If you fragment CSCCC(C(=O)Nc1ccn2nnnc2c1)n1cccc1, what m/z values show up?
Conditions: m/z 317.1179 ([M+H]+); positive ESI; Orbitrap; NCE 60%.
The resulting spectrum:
61.011 = 100
68.050 = 4
79.054 = 6
80.050 = 6
91.054 = 13
106.065 = 43
146.072 = 11
168.056 = 6
174.067 = 4
185.083 = 17
186.067 = 5
196.088 = 7
